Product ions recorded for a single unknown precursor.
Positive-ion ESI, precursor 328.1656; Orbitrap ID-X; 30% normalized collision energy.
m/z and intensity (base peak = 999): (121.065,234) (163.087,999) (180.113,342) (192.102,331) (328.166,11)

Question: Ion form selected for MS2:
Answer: [M+H]+
Question: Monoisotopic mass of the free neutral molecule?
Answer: 327.1583
Question: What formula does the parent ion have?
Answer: C18H22N3O3+
Question: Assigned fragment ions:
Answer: 192.102 C11H14NO2+, 180.113 C9H14N3O+, 163.087 C9H11N2O+, 121.065 C8H9O+
Question: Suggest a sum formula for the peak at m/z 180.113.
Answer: C9H14N3O+
Question: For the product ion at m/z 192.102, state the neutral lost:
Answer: C7H8N2O
Question: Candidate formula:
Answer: C18H21N3O3
Question: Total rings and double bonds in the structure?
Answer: 10
Question: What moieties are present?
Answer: amide; methoxy; benzene ring
Question: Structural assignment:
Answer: COc1ccccc1CC(=O)NCCn1nc(C2CC2)ccc1=O
